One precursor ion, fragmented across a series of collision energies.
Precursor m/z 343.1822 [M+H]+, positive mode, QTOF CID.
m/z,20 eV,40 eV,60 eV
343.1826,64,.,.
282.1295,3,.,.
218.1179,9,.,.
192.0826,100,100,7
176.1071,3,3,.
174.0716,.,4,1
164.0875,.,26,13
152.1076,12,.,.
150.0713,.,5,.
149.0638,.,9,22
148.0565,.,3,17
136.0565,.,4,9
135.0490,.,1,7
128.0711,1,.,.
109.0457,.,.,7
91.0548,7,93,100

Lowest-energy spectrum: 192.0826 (C11H11FNO+) on top. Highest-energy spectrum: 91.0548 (C7H7+) on top.
Fragments: 192.0826 C11H11FNO+, 164.0875 C10H11FN+, 149.0638 C9H8FN+, 148.0565 C9H7FN+, 91.0548 C7H7+
Formula: C20H23FN2O2
Smiles: Cc1ccc(F)cc1NC(=O)CC1CN(Cc2ccccc2)CCO1
